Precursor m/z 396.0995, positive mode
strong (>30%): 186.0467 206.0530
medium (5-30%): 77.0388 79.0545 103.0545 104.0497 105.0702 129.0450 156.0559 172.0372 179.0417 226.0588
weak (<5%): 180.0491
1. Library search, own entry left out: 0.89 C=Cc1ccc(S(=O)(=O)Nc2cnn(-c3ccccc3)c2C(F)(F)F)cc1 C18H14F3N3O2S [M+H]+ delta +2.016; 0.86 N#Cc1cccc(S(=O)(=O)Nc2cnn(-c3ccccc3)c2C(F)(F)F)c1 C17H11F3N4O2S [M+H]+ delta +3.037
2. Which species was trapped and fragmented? [M+H]+
3. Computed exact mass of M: 395.0915
4. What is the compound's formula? C18H16F3N3O2S
5. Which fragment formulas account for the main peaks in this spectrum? 226.0588 C10H7F3N3+, 206.0530 C10H6F2N3+, 186.0467 C10H5FN3+, 105.0702 C8H9+, 77.0388 C6H5+
6. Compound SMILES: Cc1ccc(C)c(S(=O)(=O)Nc2cnn(-c3ccccc3)c2C(F)(F)F)c1
7. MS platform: Bruker timsTOF Pro 2
8. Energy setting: 60 eV
9. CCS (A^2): 186.6
